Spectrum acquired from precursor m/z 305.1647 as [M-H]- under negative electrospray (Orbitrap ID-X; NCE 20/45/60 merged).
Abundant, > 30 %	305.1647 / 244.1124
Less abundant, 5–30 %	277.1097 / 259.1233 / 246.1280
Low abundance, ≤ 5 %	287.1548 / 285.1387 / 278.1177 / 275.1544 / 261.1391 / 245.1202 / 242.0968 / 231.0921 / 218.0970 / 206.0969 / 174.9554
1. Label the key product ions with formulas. 259.1233 C18H15N2-, 246.1280 C18H16N-, 245.1202 C18H15N-, 244.1124 C18H14N-, 218.0970 C16H12N-
2. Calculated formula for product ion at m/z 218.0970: C16H12N-
3. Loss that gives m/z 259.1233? C2H6O
4. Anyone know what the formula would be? C20H22N2O
5. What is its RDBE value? 11
6. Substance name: CASIN
7. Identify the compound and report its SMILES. OCCNC1CCCc2c1[nH]c1ccc(-c3ccccc3)cc21
